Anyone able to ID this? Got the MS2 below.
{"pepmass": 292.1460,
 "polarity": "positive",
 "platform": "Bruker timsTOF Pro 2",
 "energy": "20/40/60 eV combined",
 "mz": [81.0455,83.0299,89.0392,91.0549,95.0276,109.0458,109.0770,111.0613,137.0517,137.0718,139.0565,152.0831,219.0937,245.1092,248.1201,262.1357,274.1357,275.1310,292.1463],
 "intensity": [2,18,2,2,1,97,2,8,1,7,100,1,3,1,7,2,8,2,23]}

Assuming [M+H]+, subtracting the adduct gives 292.1460 - 1.0073 = 291.1387 Da for the neutral.
10 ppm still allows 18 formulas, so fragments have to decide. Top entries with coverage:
C15H18FN3O2 +1.4 ppm, 98%
C12H19F2N3O3 -2.5 ppm, 97%
C8H15F2N9O +6.7 ppm, 99%
Explained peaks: C15H18FN3O2 ties C8H15F2N9O. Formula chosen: C15H18FN3O2 (+1.4 ppm, RDBE 8).
Subformula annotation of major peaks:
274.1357 C15H17FN3O+, loss of water (H2O)
248.1201 C13H15FN3O+, loss of C2H4O
139.0565 C8H8FO+, loss of C7H11N3O
111.0613 C7H8F+, loss of C8H11N3O2
109.0458 C7H6F+, loss of C8H13N3O2; fluorobenzyl
83.0299 C5H4F+, loss of C10H15N3O2
Assigned: (2S,3S)-N-[(5-fluoro-2-methoxyphenyl)methyl]-2-(1H-pyrazol-5-yl)oxolan-3-amine / C15H18FN3O2 / COc1ccc(F)cc1CNC1CCOC1c1ccn[nH]1
This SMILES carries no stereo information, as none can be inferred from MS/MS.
